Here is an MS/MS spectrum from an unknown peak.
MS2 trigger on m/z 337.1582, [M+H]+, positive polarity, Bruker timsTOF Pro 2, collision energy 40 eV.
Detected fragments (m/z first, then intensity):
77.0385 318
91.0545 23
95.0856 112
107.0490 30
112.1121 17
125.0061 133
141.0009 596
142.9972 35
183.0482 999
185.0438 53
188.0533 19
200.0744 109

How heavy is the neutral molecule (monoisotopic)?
336.1508
Ion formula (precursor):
C17H25N2O3S+
Which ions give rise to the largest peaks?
200.0744 C9H14NO2S+; 183.0482 C9H11O2S+; 141.0009 C6H5O2S+; 125.0061 C6H5OS+; 107.0490 C7H7O+; 95.0856 C7H11+; 77.0385 C6H5+
Suggest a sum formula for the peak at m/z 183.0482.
C9H11O2S+
Proposed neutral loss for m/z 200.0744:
C8H11NO
List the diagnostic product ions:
77.0385 = phenyl
Empirical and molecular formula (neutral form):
C17H24N2O3S
Double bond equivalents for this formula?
7
Contained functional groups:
urea; benzene ring
Identify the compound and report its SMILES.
O=C(NCCCS(=O)(=O)c1ccccc1)NC1CC2CCC1C2
Library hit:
1-[3-(benzenesulfonyl)propyl]-3-{bicyclo[2.2.1]heptan-2-yl}urea
